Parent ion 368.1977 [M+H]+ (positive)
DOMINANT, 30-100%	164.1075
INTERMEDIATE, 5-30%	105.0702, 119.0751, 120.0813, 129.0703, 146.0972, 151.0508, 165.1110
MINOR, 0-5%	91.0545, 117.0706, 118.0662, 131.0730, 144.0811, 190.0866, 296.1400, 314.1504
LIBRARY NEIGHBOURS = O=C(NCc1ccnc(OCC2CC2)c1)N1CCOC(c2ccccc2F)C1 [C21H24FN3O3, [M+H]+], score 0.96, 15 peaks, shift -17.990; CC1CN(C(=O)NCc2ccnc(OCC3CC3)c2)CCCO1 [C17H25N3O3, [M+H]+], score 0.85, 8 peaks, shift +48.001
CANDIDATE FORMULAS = C21H25N3O3 (+2.3 ppm), C11H26FN9O2S (-2.7 ppm), C12H30N7O2PS (-4.1 ppm), C14H30N3O6P (+8.7 ppm), C11H29N9OS2 (-8.8 ppm); 46 CHNOPSFCl formulas within 10 ppm
FORMULA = C21H25N3O3
SMILES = O=C(NCc1ccnc(OCC2CC2)c1)N1CCOC(c2ccccc2)C1
INSTRUMENT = Bruker timsTOF Pro 2
COLLISION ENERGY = 40 eV
CCS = 196.6
